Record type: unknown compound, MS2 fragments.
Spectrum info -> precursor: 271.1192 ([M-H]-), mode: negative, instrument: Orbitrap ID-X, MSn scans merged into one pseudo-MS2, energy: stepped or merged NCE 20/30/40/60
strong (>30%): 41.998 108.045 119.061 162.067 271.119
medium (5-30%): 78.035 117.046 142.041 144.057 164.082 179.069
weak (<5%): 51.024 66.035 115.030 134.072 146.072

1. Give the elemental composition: C14H16N4O2
2. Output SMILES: O=C(NOCc1cccnc1)C1CCCc2cn[nH]c21
